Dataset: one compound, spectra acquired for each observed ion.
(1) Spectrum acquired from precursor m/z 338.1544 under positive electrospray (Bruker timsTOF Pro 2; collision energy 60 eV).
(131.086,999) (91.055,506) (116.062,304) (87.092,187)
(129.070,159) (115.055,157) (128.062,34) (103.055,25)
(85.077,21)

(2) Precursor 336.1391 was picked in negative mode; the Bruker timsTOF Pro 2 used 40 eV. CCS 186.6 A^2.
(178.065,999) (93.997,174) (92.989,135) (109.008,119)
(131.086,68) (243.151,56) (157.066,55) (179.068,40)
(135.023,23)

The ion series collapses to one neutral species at 337.1471 from 338.1544 as [M+H]+; 337.1464 from 336.1391 as [M-H]-.
{"formula": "C16H23N3O3S", "fragments": "from the [M+H]+ precursor, 131.086 C10H11+, 129.070 C10H9+, 116.062 C9H8+, 91.055 C7H7+, 87.092 C4H11N2+", "smiles": "N(C)S(=O)(=O)N1CCN(C(=O)Cc2ccc3c(c2)CCC3)CC1"}
